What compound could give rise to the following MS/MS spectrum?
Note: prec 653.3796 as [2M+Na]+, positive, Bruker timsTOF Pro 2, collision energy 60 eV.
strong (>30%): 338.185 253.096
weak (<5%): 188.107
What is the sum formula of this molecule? C18H25N3O2
Proposed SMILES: CN(C(=O)NC(CN1CCCC1=O)c1ccccc1)C1CCC1
Best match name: 3-cyclobutyl-3-methyl-1-[2-(2-oxopyrrolidin-1-yl)-1-phenylethyl]urea
